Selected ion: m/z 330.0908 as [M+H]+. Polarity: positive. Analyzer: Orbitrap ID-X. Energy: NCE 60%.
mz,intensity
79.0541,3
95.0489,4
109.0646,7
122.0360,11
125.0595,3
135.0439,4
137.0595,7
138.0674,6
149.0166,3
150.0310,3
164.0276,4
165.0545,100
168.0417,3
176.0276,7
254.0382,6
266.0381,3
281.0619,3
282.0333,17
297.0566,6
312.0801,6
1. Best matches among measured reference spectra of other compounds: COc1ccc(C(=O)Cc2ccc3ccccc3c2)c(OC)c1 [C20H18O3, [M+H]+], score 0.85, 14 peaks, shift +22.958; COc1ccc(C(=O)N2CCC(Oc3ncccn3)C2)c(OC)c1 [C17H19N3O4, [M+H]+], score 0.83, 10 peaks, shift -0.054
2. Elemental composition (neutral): C16H15N3O3S
3. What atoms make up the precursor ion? C16H16N3O3S+
4. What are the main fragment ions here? 282.0333 C14H8N3O2S+; 165.0545 C9H9O3+; 122.0360 C7H6O2+
5. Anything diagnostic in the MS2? 135.0439 = methylenedioxybenzyl or methoxybenzoyl
6. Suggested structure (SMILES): COc1ccc(C(=O)Nc2c(C)ccc3nsnc23)c(OC)c1
7. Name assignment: 2,4-dimethoxy-N-(5-methyl-2,1,3-benzothiadiazol-4-yl)benzamide
